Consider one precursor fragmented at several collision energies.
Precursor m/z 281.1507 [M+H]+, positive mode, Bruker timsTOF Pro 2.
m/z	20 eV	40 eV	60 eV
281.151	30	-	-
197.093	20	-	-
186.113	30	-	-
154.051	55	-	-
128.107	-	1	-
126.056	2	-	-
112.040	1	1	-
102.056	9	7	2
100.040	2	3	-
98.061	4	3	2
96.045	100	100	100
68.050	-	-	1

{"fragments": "197.093 C9H13N2O3+; 186.113 C9H16NO3+; 154.051 C7H8NO3+; 96.045 C5H6NO+", "formula": "C14H20N2O4", "smiles": "C(=O)(COCc1ncc(C)o1)N1CCOCC12CCC2"}
